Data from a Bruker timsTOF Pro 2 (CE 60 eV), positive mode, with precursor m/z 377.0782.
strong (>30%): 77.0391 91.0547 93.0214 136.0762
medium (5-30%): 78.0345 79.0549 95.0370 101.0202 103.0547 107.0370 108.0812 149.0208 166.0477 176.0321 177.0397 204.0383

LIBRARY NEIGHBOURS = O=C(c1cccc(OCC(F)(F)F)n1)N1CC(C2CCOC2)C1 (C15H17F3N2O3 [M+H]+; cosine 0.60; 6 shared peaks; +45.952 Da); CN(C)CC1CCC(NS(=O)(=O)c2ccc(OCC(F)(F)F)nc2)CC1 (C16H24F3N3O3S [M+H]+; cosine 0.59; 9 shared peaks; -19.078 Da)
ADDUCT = [M+H]+
CANDIDATE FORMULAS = C11H21ClN2O8S (+0.6 ppm), C14H13F4N4O2P (-0.8 ppm), C15H15F3N2O4S (+1.2 ppm), C29H9F (+5.6 ppm); 177 CHNOPSFCl formulas within 10 ppm
FORMULA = C15H15F3N2O4S
RDBE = 8
SMILES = O=S(=O)(c1ccc(OCC(F)(F)F)nc1)N1CCCC1c1ccco1
